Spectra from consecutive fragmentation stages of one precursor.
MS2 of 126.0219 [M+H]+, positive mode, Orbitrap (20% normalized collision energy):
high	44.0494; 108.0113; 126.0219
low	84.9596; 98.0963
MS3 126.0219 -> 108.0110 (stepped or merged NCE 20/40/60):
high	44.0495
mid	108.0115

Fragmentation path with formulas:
C2H8NO3S+ -(H2O)-> C2H6NO2S+
Proposed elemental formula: C2H7NO3S. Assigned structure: NCCS(=O)(=O)O. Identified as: taurine.
